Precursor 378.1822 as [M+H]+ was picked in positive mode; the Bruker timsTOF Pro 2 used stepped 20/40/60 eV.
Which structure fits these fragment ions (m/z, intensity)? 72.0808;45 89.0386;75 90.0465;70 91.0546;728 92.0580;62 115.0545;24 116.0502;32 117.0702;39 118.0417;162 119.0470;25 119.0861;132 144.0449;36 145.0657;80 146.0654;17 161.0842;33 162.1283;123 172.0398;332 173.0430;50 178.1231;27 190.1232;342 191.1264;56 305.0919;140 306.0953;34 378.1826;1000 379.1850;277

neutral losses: C4H11N (diethylamine) to 305.0919
formula: C22H23N3O3
smiles: CCN(CC)C(=O)c1ccc(CNC(=O)c2ccc(-c3cnco3)cc2)cc1
